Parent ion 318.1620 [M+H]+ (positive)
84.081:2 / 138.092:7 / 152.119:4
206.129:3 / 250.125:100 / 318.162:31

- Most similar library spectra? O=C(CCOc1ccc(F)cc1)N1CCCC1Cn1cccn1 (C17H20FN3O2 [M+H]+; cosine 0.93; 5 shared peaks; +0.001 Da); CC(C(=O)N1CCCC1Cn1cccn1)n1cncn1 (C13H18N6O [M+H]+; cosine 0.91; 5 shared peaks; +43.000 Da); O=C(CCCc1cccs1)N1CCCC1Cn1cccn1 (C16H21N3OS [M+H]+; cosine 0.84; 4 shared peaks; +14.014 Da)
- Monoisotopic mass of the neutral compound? 317.1540
- Provide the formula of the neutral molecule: C17H20FN3O2
- Major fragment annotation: 250.125 C14H17FNO2+; 138.092 C8H12NO+
- Identify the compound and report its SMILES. O=C(CCOc1cccc(F)c1)N1CCCC1Cn1cccn1
- Instrument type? Bruker timsTOF Pro 2
- CE: 20 eV
- CCS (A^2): 166.7
